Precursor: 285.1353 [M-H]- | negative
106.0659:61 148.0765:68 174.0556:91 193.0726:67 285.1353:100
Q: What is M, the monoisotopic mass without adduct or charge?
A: 286.1430
Q: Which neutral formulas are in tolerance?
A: C15H18N4O2 (-1.4 ppm), C10H18F4N4O (+3.2 ppm), C9H24Cl2N6 (-4.8 ppm); 13 CHNOPSFCl formulas within 5 ppm
Q: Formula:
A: C15H18N4O2
Q: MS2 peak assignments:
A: 193.0726 C8H9N4O2-; 174.0556 C10H8NO2-; 148.0765 C9H10NO-; 106.0659 C7H8N-
Q: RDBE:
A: 9
Q: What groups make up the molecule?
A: amide; benzene ring; pyrazole
Q: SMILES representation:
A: Cc1ccc(C(=O)NCC(=O)NCc2ccn(C)n2)cc1
Q: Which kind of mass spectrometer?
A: Orbitrap ID-X
Q: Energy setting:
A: NCE 30
